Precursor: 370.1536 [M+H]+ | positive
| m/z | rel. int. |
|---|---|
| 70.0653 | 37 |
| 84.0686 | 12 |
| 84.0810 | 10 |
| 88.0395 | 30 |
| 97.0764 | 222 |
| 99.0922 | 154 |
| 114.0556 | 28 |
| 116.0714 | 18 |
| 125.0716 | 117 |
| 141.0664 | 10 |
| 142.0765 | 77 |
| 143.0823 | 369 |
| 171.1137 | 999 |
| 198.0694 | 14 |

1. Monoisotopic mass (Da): 369.1455
2. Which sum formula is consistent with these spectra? C17H24ClN3O4
3. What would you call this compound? ethyl 4-({[2-(4-chlorophenoxy)ethyl]carbamoyl}methyl)piperazine-1-carboxylate
4. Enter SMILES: c1cc(Cl)ccc1OCCNC(=O)CN1CCN(C(=O)OCC)CC1
5. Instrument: Bruker timsTOF Pro 2
6. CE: 40 eV
7. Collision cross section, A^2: 190.8
